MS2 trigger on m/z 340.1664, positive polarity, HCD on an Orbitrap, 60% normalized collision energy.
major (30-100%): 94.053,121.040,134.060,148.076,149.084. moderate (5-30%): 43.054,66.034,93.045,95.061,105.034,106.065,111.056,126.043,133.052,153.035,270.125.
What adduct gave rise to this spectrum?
[M+H]+
exact_mass_neutral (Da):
339.1583
Which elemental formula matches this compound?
C19H21N3O3
Annotated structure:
C(=O)(c1ccnc(NC(=O)C(C)C)c1)N1CCc2cc(OC)ccc21
